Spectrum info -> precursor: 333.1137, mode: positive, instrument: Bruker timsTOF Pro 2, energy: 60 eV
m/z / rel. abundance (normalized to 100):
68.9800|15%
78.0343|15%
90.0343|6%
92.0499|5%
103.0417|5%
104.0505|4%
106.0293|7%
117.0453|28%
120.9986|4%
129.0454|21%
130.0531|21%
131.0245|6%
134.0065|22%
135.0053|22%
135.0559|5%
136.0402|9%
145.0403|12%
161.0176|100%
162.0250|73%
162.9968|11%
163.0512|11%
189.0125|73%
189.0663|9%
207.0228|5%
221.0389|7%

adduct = [M+H]+
neutral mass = 332.1055
precursor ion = C14H17N6O2S+
fragments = 189.0125 C9H5N2OS+, 162.0250 C8H6N2S+, 161.0176 C8H5N2S+, 130.0531 C8H6N2+, 117.0453 C7H5N2+
formula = C14H16N6O2S
rdbe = 10
groups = ester; methoxy; thioether; pyridine; imidazole
name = methyl 2-({[1-(propan-2-yl)-1H-1,2,3,4-tetrazol-5-yl]sulfanyl}methyl)imidazo[1,2-a]pyridine-8-carboxylate
smiles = COC(=O)c1cccn2cc(CSc3nnnn3C(C)C)nc12
